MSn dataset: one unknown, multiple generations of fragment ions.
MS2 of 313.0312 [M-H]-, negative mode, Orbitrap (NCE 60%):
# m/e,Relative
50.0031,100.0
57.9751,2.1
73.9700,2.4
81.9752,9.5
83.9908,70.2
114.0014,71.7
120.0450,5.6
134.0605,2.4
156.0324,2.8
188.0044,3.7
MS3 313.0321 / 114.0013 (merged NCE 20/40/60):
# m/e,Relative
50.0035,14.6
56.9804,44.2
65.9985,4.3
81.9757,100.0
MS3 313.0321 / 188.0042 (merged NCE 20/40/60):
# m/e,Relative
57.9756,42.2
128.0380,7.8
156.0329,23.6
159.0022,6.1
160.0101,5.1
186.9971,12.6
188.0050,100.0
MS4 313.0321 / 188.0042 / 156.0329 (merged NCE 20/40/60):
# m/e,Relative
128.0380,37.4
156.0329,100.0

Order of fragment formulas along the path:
C12H13N2O4S2-, minus C8H9NO3S gives C4H4NOS-
Which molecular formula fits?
C12H14N2O4S2
Structure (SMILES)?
CCN(c1cccc(O)c1)S(=O)(=O)c1csnc1OC
